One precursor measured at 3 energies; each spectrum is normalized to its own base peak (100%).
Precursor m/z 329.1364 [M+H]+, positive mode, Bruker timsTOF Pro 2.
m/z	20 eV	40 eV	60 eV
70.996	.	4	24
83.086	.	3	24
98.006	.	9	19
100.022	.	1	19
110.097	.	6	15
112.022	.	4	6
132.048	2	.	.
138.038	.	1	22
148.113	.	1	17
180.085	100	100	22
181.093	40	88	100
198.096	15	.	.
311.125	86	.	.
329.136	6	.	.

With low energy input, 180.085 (C10H14NS+) is the prominent product ion; with high energy input, 181.093 (C10H15NS+) is.
Q: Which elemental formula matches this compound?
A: C15H24N2O2S2
Q: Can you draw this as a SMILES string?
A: CCCNC(=O)CS(=O)Cc1csc(C2CCCCC2)n1
